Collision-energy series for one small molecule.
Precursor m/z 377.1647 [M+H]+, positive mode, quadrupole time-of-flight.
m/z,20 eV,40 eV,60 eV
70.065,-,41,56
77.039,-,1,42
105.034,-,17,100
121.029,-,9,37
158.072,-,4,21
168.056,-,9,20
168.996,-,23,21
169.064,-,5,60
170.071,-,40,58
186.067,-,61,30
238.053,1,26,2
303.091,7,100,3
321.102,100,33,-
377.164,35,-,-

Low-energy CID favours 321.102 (C14H17N4O3S+), whereas high-energy CID favours 105.034 (C7H5O+).
{"fragments": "321.102 C14H17N4O3S+, 303.091 C14H15N4O2S+, 238.053 C11H12NO3S+, 186.067 C10H8N3O+, 170.071 C10H8N3+, 168.996 C7H5O3S+, 168.056 C10H6N3+, 158.072 C9H8N3+", "formula": "C18H24N4O3S", "smiles": "CCC(C)n1nccc1NC(=O)c1cccc(S(=O)(=O)N2CCCC2)c1"}
